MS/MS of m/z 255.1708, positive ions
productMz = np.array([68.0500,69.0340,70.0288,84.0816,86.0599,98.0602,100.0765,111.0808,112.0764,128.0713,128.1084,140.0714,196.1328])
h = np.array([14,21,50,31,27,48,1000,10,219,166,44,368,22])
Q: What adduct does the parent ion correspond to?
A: [M+H]+
Q: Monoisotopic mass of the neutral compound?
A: 254.1630
Q: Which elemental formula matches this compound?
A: C13H22N2O3
Q: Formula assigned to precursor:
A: C13H23N2O3+
Q: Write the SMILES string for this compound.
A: N(C)C(=O)CCCC(=O)N1CCOCC1C1CC1
Q: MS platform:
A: Bruker timsTOF Pro 2
Q: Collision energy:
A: 40 eV
Q: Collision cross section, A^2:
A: 158.3
